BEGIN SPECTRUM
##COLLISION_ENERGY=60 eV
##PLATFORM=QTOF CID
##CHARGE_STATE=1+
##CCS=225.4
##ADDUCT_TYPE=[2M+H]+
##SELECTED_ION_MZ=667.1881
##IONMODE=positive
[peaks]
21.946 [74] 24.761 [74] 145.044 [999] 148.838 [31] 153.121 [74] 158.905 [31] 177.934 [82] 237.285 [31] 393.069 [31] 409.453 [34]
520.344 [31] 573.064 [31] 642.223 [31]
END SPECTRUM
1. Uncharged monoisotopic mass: 333.0896
2. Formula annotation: C14H15N5O3S
3. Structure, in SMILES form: O=C(c1ccccc1-n1cnnn1)N1CC2CCS(=O)(=O)C2C1
